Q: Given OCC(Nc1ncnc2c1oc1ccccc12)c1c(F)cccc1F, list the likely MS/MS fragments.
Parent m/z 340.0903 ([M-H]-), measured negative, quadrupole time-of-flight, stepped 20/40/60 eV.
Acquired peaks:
93.0151/30 C6H2F-;113.0215/73 C6H3F2-;120.0250/4 C7H3FN-;142.0294/40;169.0407/100 C10H5N2O-;263.0607/2;270.0670/4 C17H8N3O-;290.0745/98;300.0780/13 C18H10N3O2-;302.0736/7 C18H9FN3O-;310.0808/54 C17H10F2N3O-
CCS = 177.9
